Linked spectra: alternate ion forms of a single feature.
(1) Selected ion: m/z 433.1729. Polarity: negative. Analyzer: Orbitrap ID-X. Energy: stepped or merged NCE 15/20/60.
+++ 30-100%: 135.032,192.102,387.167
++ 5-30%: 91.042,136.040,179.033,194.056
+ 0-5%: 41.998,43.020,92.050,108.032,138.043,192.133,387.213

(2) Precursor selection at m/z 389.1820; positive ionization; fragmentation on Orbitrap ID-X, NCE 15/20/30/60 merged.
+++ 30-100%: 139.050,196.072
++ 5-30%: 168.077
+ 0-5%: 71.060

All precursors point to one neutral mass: 388.1747 from 433.1729 as [M+HCOO]-, 388.1747 from 389.1820 as [M+H]+.
- Proposed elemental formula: C19H24N4O5
- What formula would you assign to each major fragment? from the [M+H]+ precursor, 196.072 C8H10N3O3+; 168.077 C7H10N3O2+; 139.050 C6H7N2O2+; 71.060 C3H7N2+
- In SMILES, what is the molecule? CCCCOC(=O)c1ccc(NC(=O)CNC(=O)c2cn(C)nc2OC)cc1
